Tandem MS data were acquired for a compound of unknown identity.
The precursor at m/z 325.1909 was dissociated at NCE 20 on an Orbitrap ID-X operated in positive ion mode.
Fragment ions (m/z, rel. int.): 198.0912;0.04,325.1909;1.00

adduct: [M+H]+
formula: C20H24N2O2
rdbe: 10
smiles: COc1ccc(-c2ncccc2CNC(=O)CC2CCCC2)cc1
name: 2-CYCLOPENTYL-N-{[2-(4-METHOXYPHENYL)PYRIDIN-3-YL]METHYL}ACETAMIDE
